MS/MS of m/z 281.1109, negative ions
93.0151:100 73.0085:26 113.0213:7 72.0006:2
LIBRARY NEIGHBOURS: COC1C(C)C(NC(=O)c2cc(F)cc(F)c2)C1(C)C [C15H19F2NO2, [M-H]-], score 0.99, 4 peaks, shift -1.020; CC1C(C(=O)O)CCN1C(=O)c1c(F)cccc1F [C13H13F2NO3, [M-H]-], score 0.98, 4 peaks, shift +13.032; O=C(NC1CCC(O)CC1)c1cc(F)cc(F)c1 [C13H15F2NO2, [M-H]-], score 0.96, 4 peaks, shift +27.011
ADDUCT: [M-H]-
FORMULA: C14H16F2N2O2
FRAGMENTS: 113.0213 C6H3F2-; 93.0151 C6H2F-; 73.0085 C6H-
GROUPS: amide, benzene ring, aryl fluoride
SMILES: NC(=O)C1(NC(=O)c2cc(F)ccc2F)CCCCC1
NAME: N-(1-carbamoylcyclohexyl)-2,5-difluorobenzamide
INSTRUMENT: Bruker timsTOF Pro 2
COLLISION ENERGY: 60 eV
CCS: 161.6
